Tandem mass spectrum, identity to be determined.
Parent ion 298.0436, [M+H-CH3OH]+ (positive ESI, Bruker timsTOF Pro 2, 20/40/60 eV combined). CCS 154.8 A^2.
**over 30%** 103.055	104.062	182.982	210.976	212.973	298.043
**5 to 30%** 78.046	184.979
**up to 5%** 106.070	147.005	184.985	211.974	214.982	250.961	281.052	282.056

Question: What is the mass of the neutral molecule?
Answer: 329.0627
Question: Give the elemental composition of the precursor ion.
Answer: C13H17BrNO2+
Question: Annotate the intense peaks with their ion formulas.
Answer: 210.976 C9H8BrO+, 182.982 C8H8Br+, 104.062 C8H8+, 103.055 C8H7+
Question: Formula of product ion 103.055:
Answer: C8H7+
Question: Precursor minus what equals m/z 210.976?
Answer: C4H9NO
Question: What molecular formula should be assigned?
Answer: C14H20BrNO3
Question: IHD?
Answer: 5
Question: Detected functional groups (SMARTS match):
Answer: amide, alcohol, methoxy, benzene ring, aryl bromide
Question: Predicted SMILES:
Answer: COCC(O)CN(C)C(=O)c1cc(C)cc(C)c1Br
